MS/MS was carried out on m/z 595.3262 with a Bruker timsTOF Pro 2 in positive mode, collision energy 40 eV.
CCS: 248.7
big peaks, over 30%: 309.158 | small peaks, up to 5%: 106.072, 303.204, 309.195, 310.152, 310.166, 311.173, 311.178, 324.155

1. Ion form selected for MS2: [2M+Na]+
2. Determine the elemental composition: C17H22N2O2
3. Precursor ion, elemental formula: C34H44N4NaO4+
4. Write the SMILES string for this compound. O=C(C1CC(O)CN1)N1CC2(CCCC2)c2ccccc21
